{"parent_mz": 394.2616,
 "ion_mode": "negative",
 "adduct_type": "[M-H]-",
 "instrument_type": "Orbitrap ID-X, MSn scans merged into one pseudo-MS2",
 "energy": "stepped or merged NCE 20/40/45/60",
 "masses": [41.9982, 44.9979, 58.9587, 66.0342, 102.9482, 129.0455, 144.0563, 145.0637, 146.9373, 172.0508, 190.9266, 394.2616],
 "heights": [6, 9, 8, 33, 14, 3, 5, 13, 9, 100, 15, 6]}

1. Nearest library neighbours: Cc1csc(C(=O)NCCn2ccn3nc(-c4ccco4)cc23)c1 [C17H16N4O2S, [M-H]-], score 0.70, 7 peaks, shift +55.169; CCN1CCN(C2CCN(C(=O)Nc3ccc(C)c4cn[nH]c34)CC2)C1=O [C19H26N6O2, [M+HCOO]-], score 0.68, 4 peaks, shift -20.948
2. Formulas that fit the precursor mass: C23H33N5O (+0.9 ppm), C15H37N7O3S (+2.6 ppm), C21H38N3O2P (-3.3 ppm); 14 CHNOPSFCl formulas within 5 ppm
3. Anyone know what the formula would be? C23H33N5O
4. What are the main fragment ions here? 172.0508 C9H6N3O-, 145.0637 C8H7N3-, 66.0342 C4H4N-
5. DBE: 10
6. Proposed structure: Cc1nc2cc(NC(=O)C(CC(C)C)n3cccc3)ccc2n1CCCN(C)C
7. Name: N-{1-[3-(dimethylamino)propyl]-2-methyl-1H-benzimidazol-5-yl}-4-methyl-2-(1H-pyrrol-1-yl)pentanamide
